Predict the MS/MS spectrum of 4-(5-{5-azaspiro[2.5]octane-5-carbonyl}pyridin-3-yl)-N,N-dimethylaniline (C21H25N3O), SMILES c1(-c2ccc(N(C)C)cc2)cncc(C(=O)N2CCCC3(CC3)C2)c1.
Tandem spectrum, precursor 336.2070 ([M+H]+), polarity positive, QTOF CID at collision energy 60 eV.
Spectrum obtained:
110.097 = 0.21 = C7H12N+; 128.063 = 0.16; 154.066 = 0.61 = C11H8N+; 155.074 = 0.75 = C11H9N+; 157.089 = 0.53; 160.100 = 0.37 = C10H12N2+; 169.078 = 0.16 = C11H9N2+; 170.096 = 0.18; 172.113 = 0.32; 182.086 = 0.15 = C12H10N2+; 183.092 = 1.00 = C12H11N2+; 184.100 = 0.41 = C12H12N2+; 197.108 = 0.38 = C13H13N2+; 198.115 = 0.28 = C13H14N2+; 199.124 = 0.37 = C13H15N2+; 211.088 = 0.31 = C13H11N2O+
CCS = 193.6
